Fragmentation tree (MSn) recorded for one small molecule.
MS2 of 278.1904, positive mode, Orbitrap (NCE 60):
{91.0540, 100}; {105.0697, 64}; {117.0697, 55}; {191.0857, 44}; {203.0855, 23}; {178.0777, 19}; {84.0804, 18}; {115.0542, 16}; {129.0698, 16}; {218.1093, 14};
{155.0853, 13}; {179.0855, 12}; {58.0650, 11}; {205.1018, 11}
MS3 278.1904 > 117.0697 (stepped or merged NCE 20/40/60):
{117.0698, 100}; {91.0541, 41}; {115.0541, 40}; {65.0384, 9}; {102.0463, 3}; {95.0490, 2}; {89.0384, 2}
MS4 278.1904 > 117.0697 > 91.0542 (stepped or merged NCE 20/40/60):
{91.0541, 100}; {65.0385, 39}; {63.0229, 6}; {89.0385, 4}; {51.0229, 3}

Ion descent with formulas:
C20H24N+ -(C11H15N)-> C9H9+ -(C2H2)-> C7H7+
Adduct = [M+H]+
Formula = C20H23N
Smiles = CN(C)CCC=C1c2ccccc2CCc2ccccc21
Name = amitriptyline
